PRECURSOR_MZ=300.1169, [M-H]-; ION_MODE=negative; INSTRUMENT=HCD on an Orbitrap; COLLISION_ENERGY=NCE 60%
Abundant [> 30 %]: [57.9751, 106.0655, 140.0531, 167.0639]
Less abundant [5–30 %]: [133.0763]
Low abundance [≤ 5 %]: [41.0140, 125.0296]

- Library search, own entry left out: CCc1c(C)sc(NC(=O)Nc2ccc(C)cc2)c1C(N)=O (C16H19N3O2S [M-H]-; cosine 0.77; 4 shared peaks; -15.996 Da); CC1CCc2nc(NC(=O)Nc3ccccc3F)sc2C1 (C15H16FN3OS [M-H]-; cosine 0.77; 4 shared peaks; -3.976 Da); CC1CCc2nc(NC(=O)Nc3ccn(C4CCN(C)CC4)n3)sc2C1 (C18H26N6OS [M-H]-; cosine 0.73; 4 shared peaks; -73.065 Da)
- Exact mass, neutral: 301.1249
- Candidate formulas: C11H19F4N3S (+2.0 ppm), C16H19N3OS (-2.3 ppm), C9H16FN9S (+2.8 ppm), C17H20NO2P (+3.4 ppm), C7H18F2N7O2P (+4.7 ppm); 17 CHNOPSFCl formulas within 5 ppm
- Empirical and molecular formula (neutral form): C16H19N3OS
- Which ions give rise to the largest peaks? 167.0639 C8H11N2S-, 140.0531 C7H10NS-, 133.0763 C8H9N2-, 125.0296 C6H7NS-, 106.0655 C7H8N-, 41.0140 CHN2-
- Functional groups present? urea, benzene ring, thiazole
- Annotated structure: Cc1ccc(NC(=O)Nc2nc3c(s2)CC(C)CC3)cc1
